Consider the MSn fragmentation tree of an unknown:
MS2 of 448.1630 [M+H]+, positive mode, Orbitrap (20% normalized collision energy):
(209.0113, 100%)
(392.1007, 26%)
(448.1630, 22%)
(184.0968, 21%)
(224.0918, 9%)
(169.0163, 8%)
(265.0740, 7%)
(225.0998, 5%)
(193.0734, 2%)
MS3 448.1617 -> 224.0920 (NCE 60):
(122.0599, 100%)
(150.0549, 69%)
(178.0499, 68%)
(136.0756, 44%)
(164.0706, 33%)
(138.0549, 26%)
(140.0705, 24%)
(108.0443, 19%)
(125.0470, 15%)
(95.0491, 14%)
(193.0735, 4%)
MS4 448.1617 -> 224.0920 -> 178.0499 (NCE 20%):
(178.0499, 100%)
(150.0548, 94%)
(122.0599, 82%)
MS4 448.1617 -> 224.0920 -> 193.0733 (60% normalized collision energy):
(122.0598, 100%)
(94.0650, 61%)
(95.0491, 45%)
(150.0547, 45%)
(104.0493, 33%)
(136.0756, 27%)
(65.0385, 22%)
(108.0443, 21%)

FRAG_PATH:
C22H27ClN3O5+ -(C11H13ClN2O)-> C11H14NO4+ -(C2H6O)-> C9H8NO3+
C22H27ClN3O5+ -(C11H13ClN2O)-> C11H14NO4+ -(CH3O)-> C10H11NO3+
Question: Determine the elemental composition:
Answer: C22H26ClN3O5
Question: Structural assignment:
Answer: COc1cc(NC(=O)Cn2c3ccc(Cl)cc3c(=O)n2C(C)(C)C)cc(OC)c1OC
